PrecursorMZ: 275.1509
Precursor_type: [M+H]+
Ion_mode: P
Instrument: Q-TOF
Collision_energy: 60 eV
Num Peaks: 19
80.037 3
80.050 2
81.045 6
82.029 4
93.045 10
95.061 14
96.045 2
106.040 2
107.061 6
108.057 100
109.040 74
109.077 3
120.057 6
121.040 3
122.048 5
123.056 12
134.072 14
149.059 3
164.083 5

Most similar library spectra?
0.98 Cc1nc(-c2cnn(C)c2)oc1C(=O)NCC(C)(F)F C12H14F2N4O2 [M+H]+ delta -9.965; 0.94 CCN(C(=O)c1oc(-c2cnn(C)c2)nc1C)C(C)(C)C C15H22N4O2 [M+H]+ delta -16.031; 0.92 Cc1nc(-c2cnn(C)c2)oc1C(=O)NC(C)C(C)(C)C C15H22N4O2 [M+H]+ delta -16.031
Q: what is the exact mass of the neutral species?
274.1430
Candidate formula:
C14H18N4O2
Give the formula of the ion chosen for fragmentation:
C14H19N4O2+
Assign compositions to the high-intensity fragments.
134.072 C7H8N3+, 123.056 C6H7N2O+, 109.040 C5H5N2O+, 95.061 C5H7N2+, 93.045 C5H5N2+
Candidate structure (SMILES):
CCC1CC1NC(=O)c1oc(-c2cnn(C)c2)nc1C
